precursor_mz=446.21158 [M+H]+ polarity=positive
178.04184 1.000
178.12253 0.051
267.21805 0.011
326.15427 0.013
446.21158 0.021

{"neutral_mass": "445.2035", "formula": "C23H31N3O4S", "fragments": "178.12253 C11H16NO+", "instrument": "Orbitrap ID-X", "collision_energy": "30% (normalized)"}
